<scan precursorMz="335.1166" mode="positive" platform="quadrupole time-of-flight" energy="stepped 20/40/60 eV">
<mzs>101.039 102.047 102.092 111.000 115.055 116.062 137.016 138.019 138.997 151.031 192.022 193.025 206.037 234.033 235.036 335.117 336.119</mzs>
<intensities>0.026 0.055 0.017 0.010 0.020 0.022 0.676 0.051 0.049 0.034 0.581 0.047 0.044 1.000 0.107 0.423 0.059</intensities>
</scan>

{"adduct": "[M+H]+", "formula": "C17H19ClN2O3", "groups": "amide, alcohol, benzene ring, aryl chloride", "smiles": "CCC1(O)CN(C(=O)CCc2ncc(-c3ccc(Cl)cc3)o2)C1"}
